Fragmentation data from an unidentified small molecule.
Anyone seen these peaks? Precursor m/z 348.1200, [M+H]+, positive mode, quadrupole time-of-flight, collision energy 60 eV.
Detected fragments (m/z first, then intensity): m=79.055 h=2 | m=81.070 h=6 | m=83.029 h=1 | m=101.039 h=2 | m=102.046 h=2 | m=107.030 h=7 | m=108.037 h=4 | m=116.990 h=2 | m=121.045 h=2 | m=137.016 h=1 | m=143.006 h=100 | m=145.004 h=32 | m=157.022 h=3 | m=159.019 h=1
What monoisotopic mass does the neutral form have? 347.1122
Elemental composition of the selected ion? C16H24ClFNO2S+
Base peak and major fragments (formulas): 143.006 C7H5ClF+, 107.030 C7H4F+, 81.070 C6H9+
Which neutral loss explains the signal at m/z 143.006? C9H19NO2S
Anyone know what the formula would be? C16H23ClFNO2S
Unsaturation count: 5
Translate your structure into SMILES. O=S1(=O)CCC(CNC(c2ccc(Cl)cc2F)C(C)C)CC1
